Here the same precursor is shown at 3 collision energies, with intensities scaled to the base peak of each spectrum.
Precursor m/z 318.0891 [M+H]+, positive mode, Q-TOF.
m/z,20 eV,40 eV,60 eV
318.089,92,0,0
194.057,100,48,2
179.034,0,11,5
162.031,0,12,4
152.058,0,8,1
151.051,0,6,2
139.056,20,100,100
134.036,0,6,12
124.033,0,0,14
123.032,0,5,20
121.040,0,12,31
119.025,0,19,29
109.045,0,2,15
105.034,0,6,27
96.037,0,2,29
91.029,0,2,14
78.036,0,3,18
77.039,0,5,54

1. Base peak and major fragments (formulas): 139.056 C8H8FO+, 109.045 C7H6F+, 105.034 C7H5O+, 96.037 C6H5F+, 77.039 C6H5+
2. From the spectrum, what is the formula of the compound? C15H12FN3O4
3. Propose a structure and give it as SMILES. COc1ccc(COC(=O)c2ccc3n[nH]c(=O)n3c2)cc1F
